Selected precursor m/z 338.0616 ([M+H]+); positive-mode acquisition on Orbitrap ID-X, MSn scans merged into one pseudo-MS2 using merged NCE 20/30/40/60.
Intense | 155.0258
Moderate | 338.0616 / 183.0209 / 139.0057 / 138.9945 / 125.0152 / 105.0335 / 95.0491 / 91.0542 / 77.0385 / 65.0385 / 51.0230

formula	C16H16ClNO3S
class	Amino acids, peptides, and analogues
name	clopidogrel thiolactone
smiles	COC(=O)C(c1ccccc1Cl)N1CCC2SC(=O)C=C2C1
